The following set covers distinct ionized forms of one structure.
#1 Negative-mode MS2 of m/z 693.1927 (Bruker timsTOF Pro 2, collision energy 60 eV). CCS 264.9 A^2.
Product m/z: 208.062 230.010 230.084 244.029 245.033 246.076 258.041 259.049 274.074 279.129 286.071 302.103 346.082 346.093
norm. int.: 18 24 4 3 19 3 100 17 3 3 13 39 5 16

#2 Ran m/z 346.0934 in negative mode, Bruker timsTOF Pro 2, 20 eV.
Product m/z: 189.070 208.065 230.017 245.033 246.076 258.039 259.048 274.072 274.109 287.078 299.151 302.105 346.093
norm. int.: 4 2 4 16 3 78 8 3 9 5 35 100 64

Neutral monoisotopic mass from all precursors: 347.1000 from 693.1927 as [2M-H]-; 347.1007 from 346.0934 as [M-H]-.
formula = C17H17NO7
fragments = from the [2M-H]- precursor, 346.093 C17H16NO7-, 302.103 C16H16NO5-, 286.071 C15H12NO5-, 258.041 C13H8NO5-, 208.062 C10H10NO4-
smiles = COc1cc(C(=O)NCc2cc(C(=O)O)c(C)o2)cc2c1OCCO2
name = 5-{[(8-methoxy-2,3-dihydro-1,4-benzodioxin-6-yl)formamido]methyl}-2-methylfuran-3-carboxylic acid
